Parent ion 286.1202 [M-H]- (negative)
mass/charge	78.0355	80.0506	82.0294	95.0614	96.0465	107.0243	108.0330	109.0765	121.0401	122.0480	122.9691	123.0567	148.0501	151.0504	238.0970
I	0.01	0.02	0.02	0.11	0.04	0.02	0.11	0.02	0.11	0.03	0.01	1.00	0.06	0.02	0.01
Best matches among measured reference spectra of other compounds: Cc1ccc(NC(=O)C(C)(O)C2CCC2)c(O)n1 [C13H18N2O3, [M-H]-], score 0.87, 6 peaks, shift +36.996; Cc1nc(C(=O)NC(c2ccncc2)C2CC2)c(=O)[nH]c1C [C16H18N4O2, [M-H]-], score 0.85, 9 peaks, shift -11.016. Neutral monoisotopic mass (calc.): 287.1270. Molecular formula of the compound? C15H17N3O3. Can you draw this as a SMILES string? Cc1nc(C(=O)NC(CO)c2ccccc2)c(=O)[nH]c1C. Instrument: Bruker timsTOF Pro 2. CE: 60 eV. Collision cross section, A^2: 173.2.
